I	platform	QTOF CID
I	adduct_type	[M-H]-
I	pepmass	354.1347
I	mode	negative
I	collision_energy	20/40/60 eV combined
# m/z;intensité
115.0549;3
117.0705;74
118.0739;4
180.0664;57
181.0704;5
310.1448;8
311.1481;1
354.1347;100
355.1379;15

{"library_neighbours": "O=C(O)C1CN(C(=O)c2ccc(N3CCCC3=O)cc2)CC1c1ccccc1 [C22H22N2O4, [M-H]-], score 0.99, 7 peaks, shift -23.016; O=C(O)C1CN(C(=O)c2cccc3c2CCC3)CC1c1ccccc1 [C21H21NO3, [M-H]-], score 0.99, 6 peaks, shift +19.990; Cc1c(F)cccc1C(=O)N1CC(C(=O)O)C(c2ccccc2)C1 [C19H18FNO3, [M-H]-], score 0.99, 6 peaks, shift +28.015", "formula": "C20H21NO5", "fragments": "310.1448 C19H20NO3-; 180.0664 C9H10NO3-; 117.0705 C9H9-; 115.0549 C9H7-", "neutral_losses": "CO2 (carbon dioxide) to 310.1448", "smiles": "COc1cc(OC)cc(C(=O)N2CC(C(=O)O)C(c3ccccc3)C2)c1"}
